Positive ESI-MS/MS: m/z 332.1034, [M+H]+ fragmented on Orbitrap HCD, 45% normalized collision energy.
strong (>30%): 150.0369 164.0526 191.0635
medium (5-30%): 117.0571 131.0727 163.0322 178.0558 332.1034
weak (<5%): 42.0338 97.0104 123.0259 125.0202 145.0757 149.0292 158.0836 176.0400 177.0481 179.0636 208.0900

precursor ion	C14H17F3N3OS+
formula	C14H16F3N3OS
groups	amide; thiophene; pyrazole; trifluoromethyl
smiles	Cn1cc(-c2ccc(CCNC(=O)CCC(F)(F)F)s2)cn1
